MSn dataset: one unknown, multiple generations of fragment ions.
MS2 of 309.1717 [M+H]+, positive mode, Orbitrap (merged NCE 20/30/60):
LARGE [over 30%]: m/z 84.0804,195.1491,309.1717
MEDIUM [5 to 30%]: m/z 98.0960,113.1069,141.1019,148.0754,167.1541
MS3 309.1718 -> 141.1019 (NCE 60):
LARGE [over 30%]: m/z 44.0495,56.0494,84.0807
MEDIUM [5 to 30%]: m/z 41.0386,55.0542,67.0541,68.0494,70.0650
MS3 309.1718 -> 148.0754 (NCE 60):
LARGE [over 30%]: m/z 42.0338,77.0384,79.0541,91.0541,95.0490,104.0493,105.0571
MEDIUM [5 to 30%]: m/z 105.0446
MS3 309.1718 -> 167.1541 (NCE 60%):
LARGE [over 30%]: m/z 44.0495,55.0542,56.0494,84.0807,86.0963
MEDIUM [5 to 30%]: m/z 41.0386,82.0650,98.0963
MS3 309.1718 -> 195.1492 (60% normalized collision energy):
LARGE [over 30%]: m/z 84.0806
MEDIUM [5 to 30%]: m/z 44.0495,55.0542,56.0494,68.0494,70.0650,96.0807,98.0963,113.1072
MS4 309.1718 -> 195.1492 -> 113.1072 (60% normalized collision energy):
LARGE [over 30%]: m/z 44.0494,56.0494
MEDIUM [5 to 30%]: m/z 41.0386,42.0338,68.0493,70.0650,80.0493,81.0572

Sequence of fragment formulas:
C15H22FN4O2+ -(C8H9FN2O)-> C7H13N2O+
C15H22FN4O2+ -(C6H12FN3O)-> C9H10NO+
C15H22FN4O2+ -(C5H3FN2O2)-> C10H19N2+
C15H22FN4O2+ -(C4H3FN2O)-> C11H19N2O+ -(C5H6O)-> C6H13N2+
Question: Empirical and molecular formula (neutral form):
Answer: C15H21FN4O2
Question: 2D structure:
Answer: O=C1NCCCCC1N1CCC(Oc2ncc(F)cn2)CC1
